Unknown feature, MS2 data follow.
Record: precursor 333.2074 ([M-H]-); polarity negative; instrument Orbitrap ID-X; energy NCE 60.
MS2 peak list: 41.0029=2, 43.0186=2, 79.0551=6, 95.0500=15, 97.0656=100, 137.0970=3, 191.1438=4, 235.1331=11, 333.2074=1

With [M-H]- as the ion type, we get M = 333.2074 + 1.0073 = 334.2147.
5 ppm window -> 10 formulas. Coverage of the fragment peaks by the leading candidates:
C20H30O4 +0.8 ppm, 100%
C13H30N6O2S -1.3 ppm, 100%
C18H32F2OS +1.4 ppm, 100%
Coverage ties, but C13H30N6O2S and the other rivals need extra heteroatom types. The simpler C20H30O4 is right (+0.8 ppm; RDBE 6).
Major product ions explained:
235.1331 C14H19O3-, loss of C6H10O
191.1438 C13H19O-, loss of C7H10O3
97.0656 C6H9O-, loss of C14H20O3
95.0500 C6H7O-, loss of C14H22O3
79.0551 C6H7-, loss of C14H22O4
Substructures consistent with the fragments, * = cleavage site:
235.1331 *CC1(*)CCC2C(C)(C(=O)O)CCCC2(C)C1=O
97.0656 *C(O)CC(*)(C)C=C
95.0500 *C(O)CC(*)(C)C=C
79.0551 *CC(C)(C=C)C*
Thus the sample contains challenge-153 (C20H30O4), drawn as C=CC1(C)CC(O)C2(CCC3C(C)(C(=O)O)CCCC3(C)C2=O)C1.
Compound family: Organooxygen compounds / Alcohols and polyols
